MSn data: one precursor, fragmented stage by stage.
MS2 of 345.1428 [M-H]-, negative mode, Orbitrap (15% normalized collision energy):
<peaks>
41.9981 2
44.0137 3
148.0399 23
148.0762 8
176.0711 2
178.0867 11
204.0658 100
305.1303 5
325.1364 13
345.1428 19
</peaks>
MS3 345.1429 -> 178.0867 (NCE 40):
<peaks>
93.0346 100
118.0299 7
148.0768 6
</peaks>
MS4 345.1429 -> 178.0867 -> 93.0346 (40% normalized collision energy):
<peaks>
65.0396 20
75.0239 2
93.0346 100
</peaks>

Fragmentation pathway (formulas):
C16H20F3N2O3- -(C6H8F3NO)-> C10H12NO2- -(C4H7NO)-> C6H5O-
- Which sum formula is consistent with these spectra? C16H21F3N2O3
- Molecular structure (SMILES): CC(C)C(NC(=O)NC1c2ccccc2OCC1CO)C(F)(F)F
